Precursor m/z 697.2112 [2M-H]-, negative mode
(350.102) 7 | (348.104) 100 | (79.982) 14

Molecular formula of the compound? C16H19N3O4S. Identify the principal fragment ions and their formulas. 79.982 H2NO2S-. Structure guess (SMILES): NS(=O)(=O)c1cc(C(=O)N2CCCCCC2c2ccncc2)co1. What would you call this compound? 4-[2-(pyridin-4-yl)azepane-1-carbonyl]furan-2-sulfonamide. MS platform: Bruker timsTOF Pro 2. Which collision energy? stepped 20/40/60 eV. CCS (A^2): 247.3.
